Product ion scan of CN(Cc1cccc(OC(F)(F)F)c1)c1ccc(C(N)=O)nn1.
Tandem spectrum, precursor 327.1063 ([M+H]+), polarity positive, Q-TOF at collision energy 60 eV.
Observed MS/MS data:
68.995	191	CF3+
78.047	39
83.030	550
89.039	60	C7H5+
106.041	30
109.045	999
127.036	27
175.037	456	C8H6F3O+
Collision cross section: 170.4
